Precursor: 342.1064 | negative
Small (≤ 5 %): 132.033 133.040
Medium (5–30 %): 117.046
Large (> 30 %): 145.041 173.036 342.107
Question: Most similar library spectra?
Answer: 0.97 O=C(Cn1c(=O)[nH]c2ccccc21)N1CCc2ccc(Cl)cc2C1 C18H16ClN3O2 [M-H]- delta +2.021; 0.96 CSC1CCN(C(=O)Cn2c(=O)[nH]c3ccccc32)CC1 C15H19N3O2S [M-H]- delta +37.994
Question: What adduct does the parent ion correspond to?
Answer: [M-H]-
Question: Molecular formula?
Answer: C18H15F2N3O2
Question: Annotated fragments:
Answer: 173.036 C9H5N2O2-, 145.041 C8H5N2O-, 133.040 C7H5N2O-, 117.046 C7H5N2-
Question: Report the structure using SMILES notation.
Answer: O=C(Cn1c(=O)[nH]c2ccccc21)N1CCc2c(F)ccc(F)c2C1
Question: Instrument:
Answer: Bruker timsTOF Pro 2
Question: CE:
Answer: stepped 20/40/60 eV
Question: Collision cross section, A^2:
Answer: 173.7
